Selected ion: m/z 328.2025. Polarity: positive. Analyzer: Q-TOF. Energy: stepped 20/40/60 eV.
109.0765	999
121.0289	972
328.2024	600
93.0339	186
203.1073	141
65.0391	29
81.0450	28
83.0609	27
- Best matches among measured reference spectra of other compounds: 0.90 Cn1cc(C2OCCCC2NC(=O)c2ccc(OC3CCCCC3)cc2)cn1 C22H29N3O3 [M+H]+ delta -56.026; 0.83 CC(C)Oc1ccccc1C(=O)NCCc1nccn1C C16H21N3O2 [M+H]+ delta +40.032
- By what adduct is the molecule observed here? [M+H]+
- So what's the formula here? C19H25N3O2
- Which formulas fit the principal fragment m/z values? 121.0289 C7H5O2+; 109.0765 C6H9N2+; 93.0339 C6H5O+
- Which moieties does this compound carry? amide, benzene ring, imidazole
- Which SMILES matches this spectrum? C1(Oc2ccc(C(=O)NC(C)c3nccn3C)cc2)CCCCC1
- Name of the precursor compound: 4-(cyclohexyloxy)-N-[1-(1-methyl-1H-imidazol-2-yl)ethyl]benzamide
